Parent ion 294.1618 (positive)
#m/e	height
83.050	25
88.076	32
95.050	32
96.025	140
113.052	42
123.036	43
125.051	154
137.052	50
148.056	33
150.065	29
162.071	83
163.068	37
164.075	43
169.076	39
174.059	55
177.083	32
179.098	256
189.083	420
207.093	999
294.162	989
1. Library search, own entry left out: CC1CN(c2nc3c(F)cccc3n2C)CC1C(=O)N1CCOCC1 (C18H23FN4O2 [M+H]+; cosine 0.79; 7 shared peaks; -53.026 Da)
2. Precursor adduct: [M+H]+
3. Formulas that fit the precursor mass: C15H20FN3O2 (+1.9 ppm), C12H21F2N3O3 (-2.0 ppm), C14H25ClFNO2 (-4.3 ppm), C10H20F5N3O (+6.4 ppm), C12H24FN3O2S (-9.6 ppm); 14 CHNOPSFCl formulas within 10 ppm
4. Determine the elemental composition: C15H20FN3O2
5. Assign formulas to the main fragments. 207.093 C11H12FN2O+; 189.083 C11H10FN2+; 179.098 C10H12FN2+
6. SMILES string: CC1CN(c2ncccc2F)CC1C(=O)N1CCOCC1
7. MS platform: Bruker timsTOF Pro 2
8. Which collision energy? stepped 20/40/60 eV
9. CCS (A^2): 164.5
